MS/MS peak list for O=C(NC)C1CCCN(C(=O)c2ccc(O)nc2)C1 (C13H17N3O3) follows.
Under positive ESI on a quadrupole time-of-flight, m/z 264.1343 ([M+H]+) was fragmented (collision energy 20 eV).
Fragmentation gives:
# m/e,rel_int,Annotation
143.1184,100,C7H15N2O+
122.0243,86,C6H4NO2+
233.0932,73,C12H13N2O3+
264.1348,59,C13H18N3O3+
125.1076,15,C7H13N2+
169.0969,8,C8H13N2O2+
112.0762,6,C6H10NO+
205.0983,6,C11H13N2O2+
141.1024,3,C7H13N2O+
84.0811,3,C5H10N+
246.1242,2,C13H16N3O2+
94.0288,2,C5H4NO+
